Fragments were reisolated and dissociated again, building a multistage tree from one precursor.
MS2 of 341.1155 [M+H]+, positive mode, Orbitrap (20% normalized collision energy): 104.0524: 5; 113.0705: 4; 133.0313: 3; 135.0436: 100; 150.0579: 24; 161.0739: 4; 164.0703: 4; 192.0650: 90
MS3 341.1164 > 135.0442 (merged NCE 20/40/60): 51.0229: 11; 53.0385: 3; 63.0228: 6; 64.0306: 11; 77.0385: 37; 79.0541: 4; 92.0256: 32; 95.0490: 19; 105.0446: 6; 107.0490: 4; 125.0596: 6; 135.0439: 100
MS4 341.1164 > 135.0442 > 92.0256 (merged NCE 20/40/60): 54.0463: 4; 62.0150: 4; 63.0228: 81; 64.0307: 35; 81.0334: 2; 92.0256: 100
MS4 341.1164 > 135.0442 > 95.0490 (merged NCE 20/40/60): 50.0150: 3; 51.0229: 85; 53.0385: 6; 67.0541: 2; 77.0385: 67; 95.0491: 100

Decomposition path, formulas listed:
C15H21N2O5S+ -(C7H14N2O3S)-> C8H7O2+ -(C2H3O)-> C6H4O+
C15H21N2O5S+ -(C7H14N2O3S)-> C8H7O2+ -(C2O)-> C6H7O+
formula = C15H20N2O5S
smiles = COc1ccc(C(=O)NCC(=O)NC(CCSC)C(=O)O)cc1
